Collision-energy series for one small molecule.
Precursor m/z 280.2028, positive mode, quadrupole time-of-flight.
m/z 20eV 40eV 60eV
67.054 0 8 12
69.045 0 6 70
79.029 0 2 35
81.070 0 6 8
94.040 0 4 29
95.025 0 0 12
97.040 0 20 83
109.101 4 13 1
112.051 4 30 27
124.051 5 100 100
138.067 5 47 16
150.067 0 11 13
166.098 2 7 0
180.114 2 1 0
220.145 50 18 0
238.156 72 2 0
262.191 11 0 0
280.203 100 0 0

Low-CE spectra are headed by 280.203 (C15H26N3O2+); high-CE spectra are headed by 124.051 (C5H6N3O+).
{"adduct": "[M+H]+", "fragments": "262.191 C15H24N3O+; 238.156 C12H20N3O2+; 220.145 C12H18N3O+; 150.067 C7H8N3O+; 138.067 C6H8N3O+; 124.051 C5H6N3O+; 109.101 C8H13+; 97.040 C4H5N2O+", "formula": "C15H25N3O2", "smiles": "CC(C)Oc1nccnc1N1CCC(O)CC(C)(C)C1", "name": "6,6-dimethyl-1-[3-(propan-2-yloxy)pyrazin-2-yl]azepan-4-ol"}
